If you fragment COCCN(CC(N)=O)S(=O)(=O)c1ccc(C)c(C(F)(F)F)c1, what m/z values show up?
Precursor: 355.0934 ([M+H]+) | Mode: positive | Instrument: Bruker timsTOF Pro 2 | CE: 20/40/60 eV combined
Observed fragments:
| m/z | rel. int. |
|---|---|
| 88.0766 | 4 |
| 99.0564 | 17 |
| 109.0456 | 25 |
| 119.0300 | 4 |
| 139.0361 | 4 |
| 159.0424 | 71 |
| 187.0487 | 19 |
| 223.0043 | 16 |
| 280.0624 | 12 |
| 310.0733 | 100 |
| 323.0676 | 39 |
| 355.0952 | 5 |
CCS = 175.4
